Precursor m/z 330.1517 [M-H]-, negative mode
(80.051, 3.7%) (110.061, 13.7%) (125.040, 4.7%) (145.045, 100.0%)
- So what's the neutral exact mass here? 331.1584
- What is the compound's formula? C19H22FNO3
- Peak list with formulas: 145.045 C10H6F-; 125.040 C10H5-; 110.061 C6H8NO-; 80.051 C5H6N-
- Resolved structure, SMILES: O=C(NC(CCO)C1CCOCC1)c1ccc(F)c2ccccc12
- Instrument: Bruker timsTOF Pro 2
- Energy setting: 60 eV
- CCS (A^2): 181.0
